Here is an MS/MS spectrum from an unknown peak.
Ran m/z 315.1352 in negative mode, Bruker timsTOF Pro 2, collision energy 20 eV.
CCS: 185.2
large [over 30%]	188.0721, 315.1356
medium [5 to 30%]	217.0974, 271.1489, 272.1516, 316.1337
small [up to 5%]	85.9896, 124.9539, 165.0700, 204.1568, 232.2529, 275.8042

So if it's [M-H]-, the molecule itself is 315.1352 + 1.0073 = 316.1425 Da.
Mass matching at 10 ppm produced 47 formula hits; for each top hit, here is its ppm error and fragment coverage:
C8H22FN6O4P +0.2 ppm, 77%
C17H20N2O4 +0.5 ppm, 77%
C10H26ClN4O3P -2.0 ppm, 77%
C8H25N6O3PS -6.9 ppm, 77%
C10H25N2O7P +8.0 ppm, 76%
Equal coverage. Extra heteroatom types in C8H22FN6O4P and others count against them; C17H20N2O4 stands (+0.5 ppm, RDBE 9).
Product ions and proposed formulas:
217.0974 C12H13N2O2-, loss of C5H6O2
188.0721 C11H10NO2-, loss of C6H9NO2
Portions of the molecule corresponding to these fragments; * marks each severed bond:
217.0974 *c1cccc(CNC(=O)C2CC(=O)N(*)C2)c1
The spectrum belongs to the C17H20N2O4 compound c1cc(CNC(=O)C2CC(=O)N(CC3CC3)C2)cc(C(=O)O)c1.
